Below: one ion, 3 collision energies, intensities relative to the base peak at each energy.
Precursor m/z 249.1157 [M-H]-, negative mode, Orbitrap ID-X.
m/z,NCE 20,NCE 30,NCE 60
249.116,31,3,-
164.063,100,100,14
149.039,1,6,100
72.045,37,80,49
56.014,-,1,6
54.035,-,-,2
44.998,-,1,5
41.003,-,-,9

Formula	C12H15FN4O
Smiles	CNC(=O)CCNc1nc2ccc(F)cc2n1C
